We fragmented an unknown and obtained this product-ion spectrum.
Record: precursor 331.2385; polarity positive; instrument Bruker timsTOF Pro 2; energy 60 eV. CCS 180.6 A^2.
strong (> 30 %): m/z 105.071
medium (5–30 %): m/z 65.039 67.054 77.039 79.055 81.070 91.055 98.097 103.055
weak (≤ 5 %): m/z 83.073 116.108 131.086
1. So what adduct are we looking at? [M+H]+
2. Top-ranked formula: C20H30N2O2
3. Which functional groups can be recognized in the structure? alcohol; urea; benzene ring
4. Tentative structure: Cc1cccc(C2(CNC(=O)N(C)CC3CC(O)C3)CCCC2)c1
5. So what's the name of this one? 3-[(3-hydroxycyclobutyl)methyl]-3-methyl-1-{[1-(3-methylphenyl)cyclopentyl]methyl}urea
